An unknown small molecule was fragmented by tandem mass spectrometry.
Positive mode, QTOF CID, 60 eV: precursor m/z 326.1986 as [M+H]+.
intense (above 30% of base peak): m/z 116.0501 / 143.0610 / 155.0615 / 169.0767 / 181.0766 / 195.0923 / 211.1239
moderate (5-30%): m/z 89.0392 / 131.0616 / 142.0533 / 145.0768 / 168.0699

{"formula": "C18H23N5O", "groups": "alcohol, aniline nitrogen, nitrile, benzene ring, piperidine", "name": "4-{3-[(3,5-dimethyl-1H-1,2,4-triazol-1-yl)methyl]piperidin-1-yl}-3-(hydroxymethyl)benzonitrile", "smiles": "Cc1nc(C)n(CC2CCCN(c3ccc(C#N)cc3CO)C2)n1"}
